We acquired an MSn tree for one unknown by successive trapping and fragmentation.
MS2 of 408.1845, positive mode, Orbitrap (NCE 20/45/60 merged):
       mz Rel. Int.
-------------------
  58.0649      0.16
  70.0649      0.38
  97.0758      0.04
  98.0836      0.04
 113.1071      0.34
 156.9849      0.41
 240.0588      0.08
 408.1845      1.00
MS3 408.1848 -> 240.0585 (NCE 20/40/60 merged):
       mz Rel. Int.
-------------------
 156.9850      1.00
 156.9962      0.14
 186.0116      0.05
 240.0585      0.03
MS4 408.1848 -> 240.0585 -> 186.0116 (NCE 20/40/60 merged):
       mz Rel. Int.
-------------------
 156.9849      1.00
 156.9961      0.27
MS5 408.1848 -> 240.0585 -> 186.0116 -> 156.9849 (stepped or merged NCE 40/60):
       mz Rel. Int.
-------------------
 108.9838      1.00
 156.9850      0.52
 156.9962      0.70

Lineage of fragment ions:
C21H28ClFN3O2+ -(C9H16N2O)-> C12H12ClFNO+ -(C4H6)-> C8H6ClFNO+ -(CH3N)-> C7H3ClFO+
Adduct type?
[M+H]+
Determine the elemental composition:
C21H27ClFN3O2
What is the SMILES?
CN1CCN(CC#CCOC2CCN(C(=O)c3c(F)cccc3Cl)CC2)CC1
